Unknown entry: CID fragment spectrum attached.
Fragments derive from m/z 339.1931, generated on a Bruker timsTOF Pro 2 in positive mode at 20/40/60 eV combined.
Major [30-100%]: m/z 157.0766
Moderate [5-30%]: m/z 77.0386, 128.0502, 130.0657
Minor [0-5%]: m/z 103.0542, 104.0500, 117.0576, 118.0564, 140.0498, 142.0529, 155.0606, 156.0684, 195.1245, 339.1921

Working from [M+H]+: M = 339.1931 - 1.0073 = 338.1858 Da.
The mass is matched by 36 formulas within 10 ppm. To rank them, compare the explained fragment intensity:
C18H22N6O +0.9 ppm, 99%
C15H23FN6O2 -2.5 ppm, 97%
C16H27N4O2P -4.0 ppm, 97%
C15H26N6OS -9.0 ppm, 97%
Fragment-based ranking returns C18H22N6O; error = +0.9 ppm, RDBE = 11.
Subformula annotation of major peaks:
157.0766 C10H9N2+, loss of C8H14N4O
142.0529 C9H6N2+, loss of C9H17N4O
128.0502 C9H6N+, loss of C9H17N5O
77.0386 C6H5+, loss of C12H18N6O; phenyl
Note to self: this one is COCc1nc2n(n1)CCCC2NCc1cnn(-c2ccccc2)c1, C18H22N6O.
Without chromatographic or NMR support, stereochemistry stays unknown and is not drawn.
